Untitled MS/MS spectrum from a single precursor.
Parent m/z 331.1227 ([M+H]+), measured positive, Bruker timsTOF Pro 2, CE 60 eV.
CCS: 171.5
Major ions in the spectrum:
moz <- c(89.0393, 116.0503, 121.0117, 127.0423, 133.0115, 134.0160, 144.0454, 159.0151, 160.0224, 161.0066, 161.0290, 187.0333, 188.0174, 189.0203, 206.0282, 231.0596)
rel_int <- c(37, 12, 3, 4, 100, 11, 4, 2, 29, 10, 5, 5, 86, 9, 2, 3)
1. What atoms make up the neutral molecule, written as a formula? C16H18N4O2S
2. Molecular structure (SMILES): NC(=O)N1CCCN(C(=O)c2ncsc2-c2ccccc2)CC1
